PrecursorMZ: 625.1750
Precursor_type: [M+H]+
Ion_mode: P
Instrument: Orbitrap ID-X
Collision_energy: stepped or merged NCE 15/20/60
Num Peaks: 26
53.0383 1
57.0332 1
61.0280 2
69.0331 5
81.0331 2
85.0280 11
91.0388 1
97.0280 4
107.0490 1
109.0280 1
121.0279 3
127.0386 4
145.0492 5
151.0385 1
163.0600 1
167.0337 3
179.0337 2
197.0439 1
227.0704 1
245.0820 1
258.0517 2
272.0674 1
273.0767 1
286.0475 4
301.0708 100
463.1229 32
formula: C28H32O16
np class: Shikimates and Phenylpropanoids; Flavonoids; Flavonols
smiles: COc1cc(O)c2c(=O)c(OC3OC(CO)C(O)C(O)C3O)c(-c3ccc(OC4OC(CO)C(O)C(O)C4O)cc3)oc2c1
name: Complanatuside
